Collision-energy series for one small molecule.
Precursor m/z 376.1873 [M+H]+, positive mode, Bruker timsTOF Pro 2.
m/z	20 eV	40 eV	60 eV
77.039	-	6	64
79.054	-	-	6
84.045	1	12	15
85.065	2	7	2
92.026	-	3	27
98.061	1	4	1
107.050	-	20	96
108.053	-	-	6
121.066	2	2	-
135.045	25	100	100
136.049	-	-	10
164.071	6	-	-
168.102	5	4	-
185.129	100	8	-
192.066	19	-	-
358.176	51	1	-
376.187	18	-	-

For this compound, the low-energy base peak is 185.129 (C9H17N2O2+) and the high-energy base peak is 135.045 (C8H7O2+).
1. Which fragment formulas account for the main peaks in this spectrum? 358.176 C19H24N3O4+; 192.066 C10H10NO3+; 185.129 C9H17N2O2+; 135.045 C8H7O2+; 107.050 C7H7O+; 84.045 C4H6NO+; 77.039 C6H5+
2. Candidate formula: C19H25N3O5
3. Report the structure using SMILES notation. COc1cccc(C(=O)NCC(=O)NC2CCC(=O)NC2C2CCCO2)c1
